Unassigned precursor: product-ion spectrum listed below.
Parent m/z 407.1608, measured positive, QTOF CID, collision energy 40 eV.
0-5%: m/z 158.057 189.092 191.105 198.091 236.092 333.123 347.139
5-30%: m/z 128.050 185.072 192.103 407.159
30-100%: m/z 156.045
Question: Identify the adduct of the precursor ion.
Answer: [M+H]+
Question: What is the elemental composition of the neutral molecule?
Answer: C23H22N2O5
Question: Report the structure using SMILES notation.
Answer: COc1cc2c(cc1OC)C(CC(=O)O)N(C(=O)c1cncc3ccccc13)CC2
